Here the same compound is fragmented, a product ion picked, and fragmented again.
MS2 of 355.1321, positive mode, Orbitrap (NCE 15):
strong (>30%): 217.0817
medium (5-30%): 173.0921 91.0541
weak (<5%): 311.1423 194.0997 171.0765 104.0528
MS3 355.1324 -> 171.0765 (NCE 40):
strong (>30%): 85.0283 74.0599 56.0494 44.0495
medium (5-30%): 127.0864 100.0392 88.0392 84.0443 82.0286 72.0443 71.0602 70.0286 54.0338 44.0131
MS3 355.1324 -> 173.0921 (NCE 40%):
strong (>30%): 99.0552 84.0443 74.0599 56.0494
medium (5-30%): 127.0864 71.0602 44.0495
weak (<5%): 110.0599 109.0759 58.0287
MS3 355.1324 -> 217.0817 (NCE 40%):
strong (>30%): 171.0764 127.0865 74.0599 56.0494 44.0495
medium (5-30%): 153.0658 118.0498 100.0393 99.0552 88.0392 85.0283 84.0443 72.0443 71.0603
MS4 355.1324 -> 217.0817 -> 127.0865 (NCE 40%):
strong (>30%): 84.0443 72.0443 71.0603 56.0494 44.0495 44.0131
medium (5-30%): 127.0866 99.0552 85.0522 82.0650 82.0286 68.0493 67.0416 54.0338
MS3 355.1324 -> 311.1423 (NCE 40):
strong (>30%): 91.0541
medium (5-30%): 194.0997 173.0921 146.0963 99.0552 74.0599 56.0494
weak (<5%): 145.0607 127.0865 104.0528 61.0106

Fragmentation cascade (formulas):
C16H23N2O5S+ -(C9H12O2S)-> C7H11N2O3+
C16H23N2O5S+ -(C9H10O2S)-> C7H13N2O3+
C16H23N2O5S+ -(C8H10S)-> C8H13N2O5+ -(C2H2O4)-> C6H11N2O+
C16H23N2O5S+ -(CO2)-> C15H23N2O3S+
Question: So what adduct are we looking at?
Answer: [M+H]+
Question: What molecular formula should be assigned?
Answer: C16H22N2O5S
Question: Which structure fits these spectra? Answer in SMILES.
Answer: O(Cc1ccccc1)C(=O)NC(CCSC)C(=O)NC(C)C(=O)O
